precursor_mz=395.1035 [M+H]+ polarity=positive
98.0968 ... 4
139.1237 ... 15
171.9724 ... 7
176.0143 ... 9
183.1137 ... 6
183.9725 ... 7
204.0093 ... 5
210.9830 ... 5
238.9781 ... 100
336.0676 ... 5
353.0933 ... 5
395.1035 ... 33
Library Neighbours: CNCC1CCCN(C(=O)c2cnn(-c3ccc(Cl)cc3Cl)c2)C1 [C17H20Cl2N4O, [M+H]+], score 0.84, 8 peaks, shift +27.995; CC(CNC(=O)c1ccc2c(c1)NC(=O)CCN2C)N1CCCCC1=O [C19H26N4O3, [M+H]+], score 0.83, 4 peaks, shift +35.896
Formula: C18H20Cl2N4O2
Precursor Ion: C18H21Cl2N4O2+
Rdbe: 10
Groups: amide; benzene ring; piperidine; pyrazole; aryl chloride
Smiles: CC(=O)NCC1CCCN(C(=O)c2cnn(-c3ccc(Cl)cc3Cl)c2)C1
Instrument: Bruker timsTOF Pro 2
Collision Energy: stepped 20/40/60 eV
Ccs: 195.2
